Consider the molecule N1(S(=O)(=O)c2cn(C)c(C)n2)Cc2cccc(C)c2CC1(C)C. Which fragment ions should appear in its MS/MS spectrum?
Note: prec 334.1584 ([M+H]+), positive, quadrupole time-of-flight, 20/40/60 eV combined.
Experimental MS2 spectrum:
intense: 159.1176 | moderate: 91.0548, 105.0705, 117.0703, 119.0861, 129.0703, 131.0860, 144.0938, 334.1590 | faint: 115.0548, 116.0620, 128.0625, 142.0780, 143.0856, 157.1017, 159.0227, 176.0493
